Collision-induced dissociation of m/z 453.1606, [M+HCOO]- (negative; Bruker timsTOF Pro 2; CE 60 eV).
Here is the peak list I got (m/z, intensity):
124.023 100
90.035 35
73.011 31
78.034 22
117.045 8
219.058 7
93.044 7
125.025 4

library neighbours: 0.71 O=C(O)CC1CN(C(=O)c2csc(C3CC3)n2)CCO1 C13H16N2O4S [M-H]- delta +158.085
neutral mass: 408.1620
candidate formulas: C18H27ClF2N2O4 (-0.8 ppm), C22H24N4O2S (+1.0 ppm), C18H26F2O8 (+6.9 ppm), C12H27F2N4O7P (+9.4 ppm), C17H29ClN2O7 (-9.6 ppm); 152 CHNOPSFCl formulas within 10 ppm
formula: C22H24N4O2S
fragments: 124.023 C6H6NS-; 117.045 C7H5N2-; 78.034 C5H4N-
rdbe: 13
smiles: O=C(NCc1nc(C2CC2)cs1)C1CCOC1c1cnn(Cc2ccccc2)c1
